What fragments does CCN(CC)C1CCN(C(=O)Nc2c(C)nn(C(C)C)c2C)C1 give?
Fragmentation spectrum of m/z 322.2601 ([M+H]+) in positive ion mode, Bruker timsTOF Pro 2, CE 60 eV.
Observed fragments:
69.045 13
70.065 71
72.081 31
74.097 22
85.040 32
86.097 98
95.061 18
98.097 20
110.072 40
115.124 22
138.067 100
141.103 30
